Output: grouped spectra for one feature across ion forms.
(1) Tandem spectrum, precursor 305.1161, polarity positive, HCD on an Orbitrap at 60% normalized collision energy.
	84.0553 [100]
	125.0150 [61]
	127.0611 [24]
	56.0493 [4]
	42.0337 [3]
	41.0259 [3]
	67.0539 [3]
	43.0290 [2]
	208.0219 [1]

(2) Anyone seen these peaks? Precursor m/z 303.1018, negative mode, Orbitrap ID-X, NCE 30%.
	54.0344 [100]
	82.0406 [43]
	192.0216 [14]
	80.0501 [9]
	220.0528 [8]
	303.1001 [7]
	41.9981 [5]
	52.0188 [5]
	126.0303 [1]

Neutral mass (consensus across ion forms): 304.1088 from 305.1161 as [M+H]+; 304.1091 from 303.1018 as [M-H]-
1. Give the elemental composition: C15H17ClN4O
2. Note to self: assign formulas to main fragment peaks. from the [M+H]+ precursor, 127.0611 C4H7N4O+, 125.0150 C7H6Cl+, 84.0553 C3H6N3+
3. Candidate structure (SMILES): Cn1nncc1C(=O)NC(c1ccc(Cl)cc1)C1CCC1
